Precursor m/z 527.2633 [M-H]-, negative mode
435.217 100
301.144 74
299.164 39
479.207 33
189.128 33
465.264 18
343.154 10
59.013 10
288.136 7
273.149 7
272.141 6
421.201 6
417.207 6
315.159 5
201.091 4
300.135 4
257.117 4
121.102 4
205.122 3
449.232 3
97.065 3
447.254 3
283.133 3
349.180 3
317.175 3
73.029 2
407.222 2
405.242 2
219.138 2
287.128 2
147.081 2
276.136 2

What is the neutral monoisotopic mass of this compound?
528.2723
Candidate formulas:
C15H40F3N10O3PS (+2.0 ppm), C32H37FN4S (-3.3 ppm), C30H40O8 (-3.3 ppm); 127 CHNOPSFCl formulas within 5 ppm
Molecular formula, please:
C30H40O8
MS2 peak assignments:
435.217 C27H31O5-, 301.144 C18H21O4-, 299.164 C19H23O3-
Calculate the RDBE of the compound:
11
Assigned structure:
CC(CC(=O)CC(C)C1CC(=O)C2(C)C3=C(C(=O)C(O)C12C)C1(C)CCC(=O)C(C)(C)C1CC3=O)C(=O)O
Structure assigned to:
Deacetyl ganoderic acid F
Which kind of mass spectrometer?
Orbitrap ID-X
Which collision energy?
NCE 60%
